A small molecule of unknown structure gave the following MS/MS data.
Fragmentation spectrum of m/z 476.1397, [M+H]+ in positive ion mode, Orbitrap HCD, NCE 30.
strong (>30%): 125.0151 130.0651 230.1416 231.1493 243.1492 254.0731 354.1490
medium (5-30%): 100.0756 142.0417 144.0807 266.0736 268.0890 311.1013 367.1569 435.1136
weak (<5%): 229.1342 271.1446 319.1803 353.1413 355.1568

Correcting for [M+H]+, the parent compound comes out at 476.1397 - 1.0073 = 475.1324 Da.
Candidates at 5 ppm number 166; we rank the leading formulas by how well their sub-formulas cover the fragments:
C19H24F2N3O7P +0.9 ppm, 100%
C20H28F2N3O2PS2 -0.9 ppm, 100%
C23H26ClN3O4S -1.7 ppm, 99%
Fragments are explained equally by C23H26ClN3O4S and C19H24F2N3O7P; identified formula C23H26ClN3O4S (-1.7 ppm, RDBE 12).
Product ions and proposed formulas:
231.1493 C14H19N2O+, loss of C9H8ClNO3S
142.0417 C7H9ClN+, loss of C16H18N2O4S
130.0651 C9H8N+, loss of C14H19ClN2O4S
125.0151 C7H6Cl+, loss of C16H21N3O4S; chlorobenzyl
100.0756 C5H10NO+, loss of C18H17ClN2O3S
Rough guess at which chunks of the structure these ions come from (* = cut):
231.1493 *c1cn(CC(=O)N(CC)CC)c2ccccc12
142.0417 *NCc1ccccc1Cl
130.0651 *Cn1cc(*)c2ccccc21
125.0151 *Cc1ccccc1Cl
It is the C23H26ClN3O4S compound drawn as CCN(CC)C(=O)Cn1cc(S(=O)(=O)CC(=O)NCc2ccccc2Cl)c2ccccc21.
